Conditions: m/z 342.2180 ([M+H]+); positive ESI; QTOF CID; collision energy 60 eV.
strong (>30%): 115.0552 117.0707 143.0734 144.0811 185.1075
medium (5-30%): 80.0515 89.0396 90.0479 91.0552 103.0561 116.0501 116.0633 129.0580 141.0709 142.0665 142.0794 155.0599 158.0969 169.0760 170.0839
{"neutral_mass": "341.2103", "precursor_ion": "C20H28N3O2+", "fragments": "185.1075 C12H13N2+, 170.0839 C11H10N2+, 144.0811 C10H10N+, 143.0734 C10H9N+, 142.0794 C11H10+, 117.0707 C9H9+, 115.0552 C9H7+, 91.0552 C7H7+", "diagnostic_ions": "91.0552 = benzyl/tropylium", "formula": "C20H27N3O2", "rdbe": "9", "groups": "carboxylic acid, tertiary amine, benzene ring, piperidine, pyrazole", "name": "rac-(2R,3R,6S)-1-{[4-(3,5-dimethyl-1H-pyrazol-1-yl)phenyl]methyl}-2,6-dimethylpiperidine-3-carboxylic acid", "smiles": "Cc1cc(C)n(-c2ccc(CN3C(C)CCC(C(=O)O)C3C)cc2)n1"}
